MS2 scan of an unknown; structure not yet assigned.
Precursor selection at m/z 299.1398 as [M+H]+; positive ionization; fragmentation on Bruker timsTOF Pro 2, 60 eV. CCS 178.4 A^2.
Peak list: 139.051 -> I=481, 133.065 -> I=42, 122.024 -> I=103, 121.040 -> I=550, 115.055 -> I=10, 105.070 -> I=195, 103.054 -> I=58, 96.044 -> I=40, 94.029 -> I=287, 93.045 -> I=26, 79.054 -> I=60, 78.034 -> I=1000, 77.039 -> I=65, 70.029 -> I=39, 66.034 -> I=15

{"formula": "C17H18N2O3", "smiles": "CCOc1ccc(C(=O)NC2CCOc3ccccc32)cn1"}
